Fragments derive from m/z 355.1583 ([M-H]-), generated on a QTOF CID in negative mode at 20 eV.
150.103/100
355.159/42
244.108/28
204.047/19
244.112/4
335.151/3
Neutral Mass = 356.1649
Formula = C19H21FN4O2
Fragments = 244.108 C13H14N3O2-; 204.047 C11H7FNO2-; 150.103 C8H12N3-
Smiles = C1C(=O)N(c2ccccc2F)CC1C(=O)N1CCC(c2ccn[nH]2)CC1
